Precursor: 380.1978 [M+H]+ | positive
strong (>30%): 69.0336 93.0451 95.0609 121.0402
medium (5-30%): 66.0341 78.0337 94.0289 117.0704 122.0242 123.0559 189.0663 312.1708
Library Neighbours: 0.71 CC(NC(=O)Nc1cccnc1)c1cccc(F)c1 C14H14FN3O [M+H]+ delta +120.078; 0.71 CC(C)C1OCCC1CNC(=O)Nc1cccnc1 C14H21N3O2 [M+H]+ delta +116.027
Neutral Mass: 379.1896
Candidate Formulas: C15H30F4NO3P (+1.5 ppm), C22H25N3O3 (+2.5 ppm), C16H26N7O2P (+5.2 ppm); 56 CHNOPSFCl formulas within 10 ppm
Formula: C22H25N3O3
Smiles: O=C(Nc1cc(C(=O)N2CCC(c3ccccc3)C(CO)C2)ccn1)C1CC1
Instrument: Bruker timsTOF Pro 2
Collision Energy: 60 eV
Ccs: 199.4
